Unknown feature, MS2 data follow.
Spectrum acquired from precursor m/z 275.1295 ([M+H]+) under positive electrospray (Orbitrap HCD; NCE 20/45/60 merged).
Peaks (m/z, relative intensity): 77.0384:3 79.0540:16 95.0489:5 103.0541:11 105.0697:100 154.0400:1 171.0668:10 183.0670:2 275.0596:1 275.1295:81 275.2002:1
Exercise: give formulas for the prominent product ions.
171.0668 C9H7N4+; 105.0697 C8H9+; 103.0541 C8H7+; 79.0540 C6H7+
Signature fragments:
77.0384 = phenyl
Formula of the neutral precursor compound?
C17H14N4
Enter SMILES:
N#Cc1ccc2ncnc(NCCc3ccccc3)c2c1
Name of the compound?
Senexin A
